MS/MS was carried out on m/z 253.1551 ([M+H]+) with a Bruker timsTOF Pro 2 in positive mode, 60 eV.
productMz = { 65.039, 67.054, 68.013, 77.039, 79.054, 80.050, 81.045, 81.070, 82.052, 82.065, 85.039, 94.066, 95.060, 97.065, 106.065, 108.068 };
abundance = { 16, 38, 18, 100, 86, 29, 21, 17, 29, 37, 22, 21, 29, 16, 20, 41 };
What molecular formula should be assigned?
C13H20N2O3
Assigned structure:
C1CCC(Cc2noc(C3CCOCC3)n2)OC1
